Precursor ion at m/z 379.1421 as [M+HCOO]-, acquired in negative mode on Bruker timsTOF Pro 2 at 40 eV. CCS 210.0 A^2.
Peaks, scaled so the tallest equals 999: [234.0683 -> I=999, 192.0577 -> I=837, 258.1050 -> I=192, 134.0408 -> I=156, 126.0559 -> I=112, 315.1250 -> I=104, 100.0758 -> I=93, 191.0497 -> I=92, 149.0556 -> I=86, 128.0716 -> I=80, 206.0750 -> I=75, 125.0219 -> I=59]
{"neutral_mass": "334.1441", "fragments": "315.1250 C16H16FN4O2-; 258.1050 C14H13FN3O-; 234.0683 C11H9FN3O2-; 192.0577 C9H7FN3O-; 126.0559 C6H8NO2-", "formula": "C16H19FN4O3", "name": "rac-2-[(3R,4S)-1-{3-[(4-fluorophenyl)methyl]-1,2,4-oxadiazol-5-yl}-4-hydroxypyrrolidin-3-yl]-N-methylacetamide", "smiles": "CNC(=O)CC1CN(c2nc(Cc3ccc(F)cc3)no2)CC1O"}
